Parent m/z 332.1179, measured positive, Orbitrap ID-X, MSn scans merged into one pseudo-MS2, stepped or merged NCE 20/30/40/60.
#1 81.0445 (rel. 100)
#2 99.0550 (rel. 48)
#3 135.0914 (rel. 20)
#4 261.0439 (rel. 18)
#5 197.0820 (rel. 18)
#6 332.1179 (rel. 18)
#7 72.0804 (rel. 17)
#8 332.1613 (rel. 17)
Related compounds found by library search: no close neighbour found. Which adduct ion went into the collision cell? [M+H-H2O]+. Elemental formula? C15H19N5O3S. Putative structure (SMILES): c1cc(S(=O)(=O)NCC(C)(C)O)c(NCc2ccn[nH]2)cc1C#N.
